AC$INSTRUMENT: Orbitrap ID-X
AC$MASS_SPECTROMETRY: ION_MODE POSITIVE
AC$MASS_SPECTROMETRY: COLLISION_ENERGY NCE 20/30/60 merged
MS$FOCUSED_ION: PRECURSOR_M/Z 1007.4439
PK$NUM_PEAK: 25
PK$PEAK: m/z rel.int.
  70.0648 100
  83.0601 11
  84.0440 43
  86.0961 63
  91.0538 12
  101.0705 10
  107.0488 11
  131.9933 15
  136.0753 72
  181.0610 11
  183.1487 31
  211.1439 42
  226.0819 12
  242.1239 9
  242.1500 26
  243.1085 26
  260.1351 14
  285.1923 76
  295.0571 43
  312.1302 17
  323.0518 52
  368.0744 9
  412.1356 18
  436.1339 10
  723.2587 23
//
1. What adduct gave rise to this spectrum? [M+H]+
2. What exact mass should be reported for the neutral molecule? 1006.4365
3. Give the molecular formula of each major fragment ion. 285.1923 C13H25N4O3+; 242.1500 C11H20N3O3+; 136.0753 C8H10NO+; 86.0961 C5H12N+; 70.0648 C4H8N+
4. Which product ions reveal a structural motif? 136.0753 = tyrosine immonium, 107.0488 = hydroxybenzyl, 91.0538 = benzyl/tropylium, 86.0961 = leucine/isoleucine immonium
5. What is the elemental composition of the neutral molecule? C43H66N12O12S2
6. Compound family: Organic acids and derivatives > Carboxylic acids and derivatives > Amino acids, peptides, and analogues
7. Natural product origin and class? Amino acids and Peptides / Oligopeptides
8. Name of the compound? oxystin
9. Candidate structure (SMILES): CCC(C)C1NC(=O)C(Cc2ccc(O)cc2)NC(=O)C(N)CSSCC(C(=O)N2CCCC2C(=O)NC(CC(C)C)C(=O)NCC(N)=O)NC(=O)C(CC(N)=O)NC(=O)C(CCC(N)=O)NC1=O
10. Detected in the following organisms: Oxystelma esculentum
